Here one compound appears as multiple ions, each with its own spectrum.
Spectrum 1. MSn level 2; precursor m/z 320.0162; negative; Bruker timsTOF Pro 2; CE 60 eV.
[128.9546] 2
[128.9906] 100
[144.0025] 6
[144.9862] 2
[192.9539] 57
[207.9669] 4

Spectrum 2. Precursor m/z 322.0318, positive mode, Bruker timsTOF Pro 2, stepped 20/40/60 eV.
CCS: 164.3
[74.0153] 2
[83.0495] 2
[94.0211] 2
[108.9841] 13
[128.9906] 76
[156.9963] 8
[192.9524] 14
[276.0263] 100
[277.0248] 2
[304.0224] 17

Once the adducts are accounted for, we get 321.0235 from 320.0162 as [M-H]-; 321.0245 from 322.0318 as [M+H]+.
formula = C12H13ClFNO4S
fragments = from the [M+H]+ precursor, 304.0224 C12H12ClFNO3S+, 276.0263 C11H12ClFNO2S+, 192.9524 C6H3ClFO2S+, 128.9906 C6H3ClF+, 108.9841 C6H2Cl+
smiles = CC1CN(S(=O)(=O)c2cc(F)cc(Cl)c2)CC1C(=O)O
